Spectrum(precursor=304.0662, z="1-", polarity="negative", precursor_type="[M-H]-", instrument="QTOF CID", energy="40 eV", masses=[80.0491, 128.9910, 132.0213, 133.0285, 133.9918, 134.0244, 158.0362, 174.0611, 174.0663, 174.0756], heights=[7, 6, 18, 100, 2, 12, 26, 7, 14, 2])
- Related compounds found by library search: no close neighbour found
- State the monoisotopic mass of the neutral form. 305.0731
- Which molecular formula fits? C15H13ClFN3O
- Proposed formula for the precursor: C15H12ClFN3O-
- Identify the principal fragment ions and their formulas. 174.0663 C9H8N3O-; 133.0285 C6H3N3O-; 128.9910 C6H3ClF-
- Please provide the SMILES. O=C(Nc1cnc(CC2CC2)nc1)c1cc(F)ccc1Cl
